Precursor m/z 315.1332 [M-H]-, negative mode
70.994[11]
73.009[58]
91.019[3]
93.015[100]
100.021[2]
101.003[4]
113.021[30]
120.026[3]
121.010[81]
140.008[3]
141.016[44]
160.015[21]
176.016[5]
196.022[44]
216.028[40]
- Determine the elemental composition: C15H19F3N2O2
- Determine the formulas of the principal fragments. 141.016 C7H3F2O-; 121.010 C7H2FO-; 73.009 C6H-
- Deduced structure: CN1CCC(CNC(=O)c2cc(O)ccc2C(F)(F)F)CC1
- Instrument: Bruker timsTOF Pro 2
- CE: 60 eV
- CCS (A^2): 179.3
